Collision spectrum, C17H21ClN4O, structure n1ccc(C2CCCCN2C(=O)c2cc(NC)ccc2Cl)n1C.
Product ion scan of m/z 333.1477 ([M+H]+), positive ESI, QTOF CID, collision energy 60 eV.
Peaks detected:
72.985, 22 / 77.040, 130 = C6H5+ /
83.061, 69 = C4H7N2+ / 99.001, 286 /
104.050, 182 = C7H6N+ / 105.058, 254 = C7H7N+ /
112.008, 22 = C6H5Cl+ / 113.016, 150 = C6H6Cl+ /
140.027, 999 = C7H7ClN+ / 168.022, 224 = C8H7ClNO+
Collision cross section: 178.4
